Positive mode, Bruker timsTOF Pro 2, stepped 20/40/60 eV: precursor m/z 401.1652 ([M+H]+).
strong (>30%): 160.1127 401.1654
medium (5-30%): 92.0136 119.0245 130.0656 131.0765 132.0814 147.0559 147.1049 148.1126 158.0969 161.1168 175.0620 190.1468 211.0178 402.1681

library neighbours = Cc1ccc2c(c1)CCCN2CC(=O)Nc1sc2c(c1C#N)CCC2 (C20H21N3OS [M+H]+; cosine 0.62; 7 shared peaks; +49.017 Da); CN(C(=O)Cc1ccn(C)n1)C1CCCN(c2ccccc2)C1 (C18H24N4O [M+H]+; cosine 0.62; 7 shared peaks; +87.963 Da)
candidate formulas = C20H24N4O3S (+2.5 ppm), C18H26F5O2P (-2.8 ppm), C13H18F6N8 (+5.2 ppm), C11H25ClF4N6O3 (-8.4 ppm), C17H34Cl2N2S2 (+9.7 ppm); 132 CHNOPSFCl formulas within 10 ppm
formula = C20H24N4O3S
fragments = 190.1468 C12H18N2+; 160.1127 C11H14N+; 148.1126 C10H14N+; 147.1049 C10H13N+; 147.0559 C8H7N2O+; 132.0814 C9H10N+; 130.0656 C9H8N+; 119.0245 C6H3N2O+
smiles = CCc1ccc(C2CNCCN2S(=O)(=O)c2cnc3onc(CC)c3c2)cc1
